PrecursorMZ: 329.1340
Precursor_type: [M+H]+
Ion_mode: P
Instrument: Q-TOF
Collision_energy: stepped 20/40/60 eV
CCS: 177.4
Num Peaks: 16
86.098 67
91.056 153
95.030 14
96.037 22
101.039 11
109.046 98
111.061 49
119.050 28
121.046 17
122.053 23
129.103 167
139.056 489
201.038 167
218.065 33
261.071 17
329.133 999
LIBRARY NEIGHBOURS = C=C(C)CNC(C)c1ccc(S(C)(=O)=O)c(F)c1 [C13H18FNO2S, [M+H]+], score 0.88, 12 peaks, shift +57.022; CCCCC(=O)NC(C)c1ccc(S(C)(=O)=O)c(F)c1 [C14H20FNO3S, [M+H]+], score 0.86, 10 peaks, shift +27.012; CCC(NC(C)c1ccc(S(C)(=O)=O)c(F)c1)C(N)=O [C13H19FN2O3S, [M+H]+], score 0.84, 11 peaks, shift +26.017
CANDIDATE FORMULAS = C17H25ClO2S (+1.1 ppm), C15H21FN2O3S (+3.1 ppm), C15H24ClF3S (+8.5 ppm); 60 CHNOPSFCl formulas within 10 ppm
FORMULA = C15H21FN2O3S
FRAGMENTS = 218.065 C9H13FNO2S+; 201.038 C9H10FO2S+; 129.103 C6H13N2O+; 109.046 C7H6F+; 86.098 C5H12N+
GROUPS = sulfone; urea; benzene ring; aryl fluoride
SMILES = c1c(C(C)NC(=O)NCC2CCC2)ccc(S(C)(=O)=O)c1F
